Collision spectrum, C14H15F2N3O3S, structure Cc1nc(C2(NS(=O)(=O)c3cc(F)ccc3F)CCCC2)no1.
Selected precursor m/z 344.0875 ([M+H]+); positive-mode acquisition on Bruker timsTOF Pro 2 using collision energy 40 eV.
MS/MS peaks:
strong, above 30% of base peak at m/z 109.0767 151.0867.
medium, 5-30% at m/z 67.0541 82.0638 92.0489 113.0197 176.9824.
weak, below 5% at m/z 141.0255.
